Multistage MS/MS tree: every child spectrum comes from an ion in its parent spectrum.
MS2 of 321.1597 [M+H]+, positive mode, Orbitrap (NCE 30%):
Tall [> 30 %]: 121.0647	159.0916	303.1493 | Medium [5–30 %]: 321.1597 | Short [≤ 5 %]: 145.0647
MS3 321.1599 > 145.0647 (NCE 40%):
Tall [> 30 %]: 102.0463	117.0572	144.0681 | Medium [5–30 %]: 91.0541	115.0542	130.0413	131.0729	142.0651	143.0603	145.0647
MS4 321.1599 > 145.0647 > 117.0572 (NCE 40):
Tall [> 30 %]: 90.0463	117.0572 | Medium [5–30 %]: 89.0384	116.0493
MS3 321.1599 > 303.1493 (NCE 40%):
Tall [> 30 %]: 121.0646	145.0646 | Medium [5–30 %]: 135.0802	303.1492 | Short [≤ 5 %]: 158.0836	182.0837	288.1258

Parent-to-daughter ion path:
C20H21N2O2+ -(C10H12N2O)-> C10H9O+
C20H21N2O2+ -(H2O)-> C20H19N2O+
formula	C20H20N2O2
smiles	COc1ccc(CCC(=O)Nc2cccc3ccc(C)nc23)cc1
